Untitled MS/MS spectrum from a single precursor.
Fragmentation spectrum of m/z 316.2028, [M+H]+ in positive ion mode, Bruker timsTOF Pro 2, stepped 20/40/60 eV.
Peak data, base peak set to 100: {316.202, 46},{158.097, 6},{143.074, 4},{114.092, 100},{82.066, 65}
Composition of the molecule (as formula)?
C18H25N3O2
Give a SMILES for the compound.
COC1CC(C(=O)NCCc2c[nH]c3cc(C)ccc23)N(C)C1
